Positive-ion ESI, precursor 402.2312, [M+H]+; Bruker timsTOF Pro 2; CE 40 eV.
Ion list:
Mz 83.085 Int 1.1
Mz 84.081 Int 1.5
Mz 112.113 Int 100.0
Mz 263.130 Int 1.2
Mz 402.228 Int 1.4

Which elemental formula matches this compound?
C21H28FN5O2
Annotation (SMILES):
CC1CCCCN1CC(=O)Nc1ccc(F)c(NC(=O)c2cnn(C(C)C)c2)c1
